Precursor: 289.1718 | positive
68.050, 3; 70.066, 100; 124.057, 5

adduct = [M+H]+
formula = C17H21FN2O
smiles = O=C(C1CCCN1)N1CC2(CCCC2)c2c(F)cccc21
instrument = Bruker timsTOF Pro 2
collision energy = 60 eV
ccs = 171.0
